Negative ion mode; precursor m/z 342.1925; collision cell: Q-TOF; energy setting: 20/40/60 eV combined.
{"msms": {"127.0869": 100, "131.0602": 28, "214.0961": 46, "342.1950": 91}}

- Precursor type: [M-H]-
- What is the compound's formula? C18H25N5O2
- Major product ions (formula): 131.0602 C8H7N2-; 127.0869 C6H11N2O-
- Give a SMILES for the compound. CC(=O)N1CCN(C(=O)NCCCn2c(C)nc3ccccc32)CC1
